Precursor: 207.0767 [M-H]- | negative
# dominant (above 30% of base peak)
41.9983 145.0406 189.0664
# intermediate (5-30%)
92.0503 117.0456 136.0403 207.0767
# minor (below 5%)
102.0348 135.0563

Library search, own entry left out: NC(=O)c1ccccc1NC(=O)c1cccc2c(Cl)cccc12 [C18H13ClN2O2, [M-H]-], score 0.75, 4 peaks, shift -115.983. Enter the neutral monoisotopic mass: 208.0848. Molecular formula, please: C10H12N2O3. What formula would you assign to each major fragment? 189.0664 C10H9N2O2-; 145.0406 C8H5N2O-; 41.9983 CNO-. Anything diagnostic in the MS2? 41.9983 = cyanate. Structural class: Benzenoids > Benzene and substituted derivatives > Benzoic acids and derivatives. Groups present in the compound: carboxylic acid, amide, aniline nitrogen, benzene ring. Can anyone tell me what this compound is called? Anthraniloylalanin. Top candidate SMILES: CC(NC(=O)c1ccccc1N)C(=O)O. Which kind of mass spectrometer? Orbitrap ID-X, MSn scans merged into one pseudo-MS2. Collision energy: merged NCE 15/20/40/60.
